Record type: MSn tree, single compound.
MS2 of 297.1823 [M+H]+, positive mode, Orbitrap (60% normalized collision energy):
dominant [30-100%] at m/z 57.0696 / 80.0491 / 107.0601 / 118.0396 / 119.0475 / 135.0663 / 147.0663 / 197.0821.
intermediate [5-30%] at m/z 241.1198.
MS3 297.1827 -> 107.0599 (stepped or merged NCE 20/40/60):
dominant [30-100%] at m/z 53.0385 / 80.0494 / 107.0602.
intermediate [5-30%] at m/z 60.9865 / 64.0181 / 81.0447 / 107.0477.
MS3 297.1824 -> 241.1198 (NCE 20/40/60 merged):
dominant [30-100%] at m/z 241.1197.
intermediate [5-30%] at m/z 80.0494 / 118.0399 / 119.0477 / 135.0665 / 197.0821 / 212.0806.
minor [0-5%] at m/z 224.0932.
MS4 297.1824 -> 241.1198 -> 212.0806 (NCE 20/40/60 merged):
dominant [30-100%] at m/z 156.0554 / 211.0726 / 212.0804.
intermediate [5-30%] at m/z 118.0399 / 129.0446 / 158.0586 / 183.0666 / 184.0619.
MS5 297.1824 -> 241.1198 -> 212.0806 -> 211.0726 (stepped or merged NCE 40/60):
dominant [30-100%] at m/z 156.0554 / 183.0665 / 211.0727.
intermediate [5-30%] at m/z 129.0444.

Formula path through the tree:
C16H21N6+ -(C10H14N4)-> C6H7N2+
C16H21N6+ -(C4H8)-> C12H13N6+ -(C2H5)-> C10H8N6+ -(H)-> C10H7N6+
1. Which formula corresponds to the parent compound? C16H20N6
2. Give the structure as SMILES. CC(C)Cn1ncc(Nc2ncnc3[nH]ccc23)c1C1CC1
